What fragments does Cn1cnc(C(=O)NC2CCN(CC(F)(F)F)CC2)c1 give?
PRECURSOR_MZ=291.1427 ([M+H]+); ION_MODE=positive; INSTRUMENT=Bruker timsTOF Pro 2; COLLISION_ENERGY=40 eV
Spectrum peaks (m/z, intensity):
(81.0458, 3) (83.0111, 2)(C2H2F3+) (92.0316, 3)(C3H4F2N+) (108.0561, 5)(C5H6N3+) (109.0403, 100)(C5H5N2O+) (110.0216, 17)(C3H3F3N+) (112.0373, 13)(C3H5F3N+) (124.0374, 4)(C4H5F3N+) (138.0532, 23)(C5H7F3N+) (164.0690, 4)(C7H9F3N+) (166.0844, 72)(C7H11F3N+)
